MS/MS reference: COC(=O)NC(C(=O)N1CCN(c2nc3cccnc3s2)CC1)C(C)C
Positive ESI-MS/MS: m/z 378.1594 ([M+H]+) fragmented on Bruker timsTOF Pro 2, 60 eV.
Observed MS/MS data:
strong (>30%): 98.061 [C5H8NO+] 164.030 [C7H6N3S+] 178.043 [C8H8N3S+] 221.084
medium (5-30%): 70.064 [C4H8N+] 71.073 [C4H9N+] 85.074 86.096 [C5H12N+] 130.085 [C6H12NO2+] 137.017 [C6H5N2S+] 151.030 151.034 152.030 [C6H6N3S+] 176.027 [C8H6N3S+] 178.048 179.042
